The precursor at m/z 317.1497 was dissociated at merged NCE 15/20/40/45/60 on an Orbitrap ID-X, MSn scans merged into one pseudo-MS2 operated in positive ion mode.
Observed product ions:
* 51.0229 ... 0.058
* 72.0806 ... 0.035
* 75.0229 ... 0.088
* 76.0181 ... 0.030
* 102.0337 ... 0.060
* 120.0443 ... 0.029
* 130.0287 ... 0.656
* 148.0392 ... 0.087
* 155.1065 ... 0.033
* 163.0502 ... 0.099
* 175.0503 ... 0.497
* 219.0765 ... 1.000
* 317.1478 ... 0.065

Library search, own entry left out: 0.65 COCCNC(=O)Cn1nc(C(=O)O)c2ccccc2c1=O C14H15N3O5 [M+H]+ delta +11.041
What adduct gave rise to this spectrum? [M+H]+
Monoisotopic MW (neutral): 316.1423
Predicted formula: C17H20N2O4
Main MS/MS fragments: 219.0765 C11H11N2O3+; 175.0503 C9H7N2O2+; 163.0502 C8H7N2O2+; 155.1065 C9H15O2+; 51.0229 C4H3+
What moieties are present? benzene ring
Predicted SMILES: C1CCC2(CC1)OCC(Cn1[nH]c(=O)c3ccccc3c1=O)O2
